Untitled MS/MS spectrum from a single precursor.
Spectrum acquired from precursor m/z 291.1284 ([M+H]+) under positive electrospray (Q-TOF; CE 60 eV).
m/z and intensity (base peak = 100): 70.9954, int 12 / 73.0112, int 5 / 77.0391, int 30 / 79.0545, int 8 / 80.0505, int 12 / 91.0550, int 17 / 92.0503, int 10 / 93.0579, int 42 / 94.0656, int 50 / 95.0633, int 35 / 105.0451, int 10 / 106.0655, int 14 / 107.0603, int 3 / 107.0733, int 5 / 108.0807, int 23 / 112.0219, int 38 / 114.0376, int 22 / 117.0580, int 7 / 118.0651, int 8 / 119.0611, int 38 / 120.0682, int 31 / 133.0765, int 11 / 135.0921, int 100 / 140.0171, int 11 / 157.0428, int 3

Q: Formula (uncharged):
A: C14H18N4OS
Q: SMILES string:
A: n1cc2c(n1C)CCCC2NC(=O)c1sc(C)nc1C
